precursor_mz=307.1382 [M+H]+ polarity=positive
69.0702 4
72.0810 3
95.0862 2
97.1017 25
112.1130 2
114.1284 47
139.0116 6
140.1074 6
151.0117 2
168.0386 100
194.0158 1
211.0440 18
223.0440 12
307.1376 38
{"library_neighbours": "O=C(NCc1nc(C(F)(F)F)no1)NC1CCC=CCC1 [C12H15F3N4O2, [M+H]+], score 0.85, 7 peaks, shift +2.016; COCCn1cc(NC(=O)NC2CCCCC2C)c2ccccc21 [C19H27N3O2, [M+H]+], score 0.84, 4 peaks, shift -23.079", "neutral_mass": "306.1304", "formula": "C12H17F3N4O2", "precursor_ion": "C12H18F3N4O2+", "smiles": "CCCC1(CNC(=O)NCc2nc(C(F)(F)F)no2)CC1", "name": "3-[(1-propylcyclopropyl)methyl]-1-{[3-(trifluoromethyl)-1,2,4-oxadiazol-5-yl]methyl}urea", "instrument": "Bruker timsTOF Pro 2", "collision_energy": "stepped 20/40/60 eV", "ccs": "166.8"}
